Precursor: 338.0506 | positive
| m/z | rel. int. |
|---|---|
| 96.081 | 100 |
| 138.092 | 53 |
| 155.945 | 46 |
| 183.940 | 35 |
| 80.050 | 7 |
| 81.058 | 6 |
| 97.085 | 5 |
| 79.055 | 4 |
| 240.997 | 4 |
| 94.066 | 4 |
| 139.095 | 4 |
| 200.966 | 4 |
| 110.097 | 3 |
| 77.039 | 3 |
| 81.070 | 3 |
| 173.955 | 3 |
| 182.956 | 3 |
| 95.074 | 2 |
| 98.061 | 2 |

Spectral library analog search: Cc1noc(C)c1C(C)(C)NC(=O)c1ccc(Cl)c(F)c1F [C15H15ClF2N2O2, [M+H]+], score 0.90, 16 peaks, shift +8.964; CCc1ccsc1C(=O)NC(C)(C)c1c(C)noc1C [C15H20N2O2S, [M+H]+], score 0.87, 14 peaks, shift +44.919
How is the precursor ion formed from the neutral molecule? [M+H]+
What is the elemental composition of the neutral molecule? C14H16BrN3O2
Identify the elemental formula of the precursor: C14H17BrN3O2+
Key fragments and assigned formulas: 240.997 C9H10BrN2O+; 200.966 C6H6BrN2O+; 183.940 C6H3BrNO+; 155.945 C5H3BrN+; 138.092 C8H12NO+; 96.081 C6H10N+; 94.066 C6H8N+; 80.050 C5H6N+
Translate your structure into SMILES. Cc1noc(C)c1C(C)(C)NC(=O)c1ccc(Br)cn1
MS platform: Bruker timsTOF Pro 2
Energy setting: 40 eV
Collision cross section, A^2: 255.1
